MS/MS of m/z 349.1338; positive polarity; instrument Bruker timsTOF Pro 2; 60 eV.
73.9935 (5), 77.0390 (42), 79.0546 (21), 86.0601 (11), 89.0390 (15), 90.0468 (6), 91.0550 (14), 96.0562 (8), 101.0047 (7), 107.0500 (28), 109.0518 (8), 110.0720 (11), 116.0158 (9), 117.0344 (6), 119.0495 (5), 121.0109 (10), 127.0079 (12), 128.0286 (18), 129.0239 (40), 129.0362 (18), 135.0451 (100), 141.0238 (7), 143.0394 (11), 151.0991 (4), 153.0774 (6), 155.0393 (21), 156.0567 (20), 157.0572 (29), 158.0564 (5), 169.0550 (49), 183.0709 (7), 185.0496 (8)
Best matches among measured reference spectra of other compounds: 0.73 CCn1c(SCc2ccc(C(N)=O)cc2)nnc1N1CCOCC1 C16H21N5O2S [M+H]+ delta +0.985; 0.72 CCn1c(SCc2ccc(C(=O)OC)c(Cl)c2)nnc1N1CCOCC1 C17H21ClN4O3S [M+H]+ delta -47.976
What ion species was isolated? [M+H]+
Which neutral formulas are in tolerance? C11H23F2N2O6P (+1.0 ppm), C16H20N4O3S (+2.6 ppm), C15H22ClF5O (-4.1 ppm); 87 CHNOPSFCl formulas within 10 ppm
Elemental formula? C16H20N4O3S
SMILES: CCn1c(SCc2cccc(C(=O)O)c2)nnc1N1CCOCC1
